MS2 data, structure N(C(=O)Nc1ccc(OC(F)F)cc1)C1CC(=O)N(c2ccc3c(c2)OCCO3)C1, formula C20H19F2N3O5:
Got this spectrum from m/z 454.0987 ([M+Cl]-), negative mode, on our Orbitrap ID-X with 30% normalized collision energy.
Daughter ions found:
+++, above 30% of base peak: 41.998 [CNO-]	158.041	201.047
++, 5-30%: 216.066 [C12H10NO3-]
+, below 5%: 418.120 [C20H18F2N3O5-]
